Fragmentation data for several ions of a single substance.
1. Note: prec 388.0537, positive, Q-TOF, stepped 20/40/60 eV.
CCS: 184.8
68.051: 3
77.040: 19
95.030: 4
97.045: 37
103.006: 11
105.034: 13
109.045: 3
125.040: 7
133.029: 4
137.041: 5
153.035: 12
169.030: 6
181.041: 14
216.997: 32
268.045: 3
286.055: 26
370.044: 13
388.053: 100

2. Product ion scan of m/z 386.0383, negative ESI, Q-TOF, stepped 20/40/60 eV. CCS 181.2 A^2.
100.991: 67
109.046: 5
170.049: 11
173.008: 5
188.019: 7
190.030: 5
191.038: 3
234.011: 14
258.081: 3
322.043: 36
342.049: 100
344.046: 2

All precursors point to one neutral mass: 387.0464 from 388.0537 as [M+H]+, 387.0456 from 386.0383 as [M-H]-.
Q: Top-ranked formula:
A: C15H15ClFN3O4S
Q: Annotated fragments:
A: from the [M+H]+ precursor, 370.044 C15H14ClFN3O3S+; 286.055 C12H13FNO4S+; 216.997 C8H6FO4S+; 153.035 C8H6FO2+; 97.045 C6H6F+
Q: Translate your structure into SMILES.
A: Cc1cc(C(=O)O)c(F)c(S(=O)(=O)N2CCC(n3cc(Cl)cn3)C2)c1
